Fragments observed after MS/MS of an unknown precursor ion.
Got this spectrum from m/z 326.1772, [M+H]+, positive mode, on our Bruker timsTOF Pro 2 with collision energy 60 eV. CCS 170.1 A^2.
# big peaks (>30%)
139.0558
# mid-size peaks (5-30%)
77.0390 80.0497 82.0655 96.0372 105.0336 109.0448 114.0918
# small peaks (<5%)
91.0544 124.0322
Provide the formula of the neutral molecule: C17H24FNO4. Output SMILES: COCC1CC(OC)CN1C(=O)CCc1ccc(OC)c(F)c1.
